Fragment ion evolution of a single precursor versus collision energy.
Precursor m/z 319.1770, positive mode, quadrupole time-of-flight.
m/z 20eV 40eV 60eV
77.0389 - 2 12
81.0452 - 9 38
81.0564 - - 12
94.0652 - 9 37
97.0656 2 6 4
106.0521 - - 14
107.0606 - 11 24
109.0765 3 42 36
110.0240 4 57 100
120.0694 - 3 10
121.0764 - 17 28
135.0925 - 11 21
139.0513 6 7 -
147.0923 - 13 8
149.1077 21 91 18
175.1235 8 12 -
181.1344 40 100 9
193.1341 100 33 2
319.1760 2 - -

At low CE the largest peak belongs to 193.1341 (C11H17N2O+); by high CE, 110.0240 (C5H4NO2+) is largest.
Adduct	[M+H]+
Fragments	193.1341 C11H17N2O+; 181.1344 C10H17N2O+; 175.1235 C11H15N2+; 149.1077 C9H13N2+; 147.0923 C9H11N2+; 135.0925 C8H11N2+; 121.0764 C7H9N2+; 120.0694 C7H8N2+
Formula	C16H22N4O3
Name	N-{[(2R,3S)-2-(1-ethyl-1H-pyrazol-4-yl)oxan-3-yl]methyl}-5-methyl-1,3-oxazole-4-carboxamide
Smiles	CCn1cc(C2OCCCC2CNC(=O)c2ncoc2C)cn1
